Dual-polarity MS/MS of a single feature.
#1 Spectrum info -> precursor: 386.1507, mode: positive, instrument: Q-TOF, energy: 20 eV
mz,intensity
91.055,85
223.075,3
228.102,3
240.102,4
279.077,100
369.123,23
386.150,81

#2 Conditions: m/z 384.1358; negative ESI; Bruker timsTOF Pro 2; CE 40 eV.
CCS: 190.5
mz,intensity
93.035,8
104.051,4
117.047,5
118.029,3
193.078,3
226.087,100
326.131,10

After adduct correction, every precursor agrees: 385.1434 from 386.1507 as [M+H]+; 385.1431 from 384.1358 as [M-H]-.
FORMULA: C23H19N3O3
FRAGMENTS: from the [M-H]- precursor, 226.087 C14H12NO2-; 117.047 C7H5N2-; 104.051 C7H6N-; 93.035 C6H5O-
SMILES: O=C(COc1cccc(C(=O)NCc2ccccc2)c1)Nc1ccccc1C#N
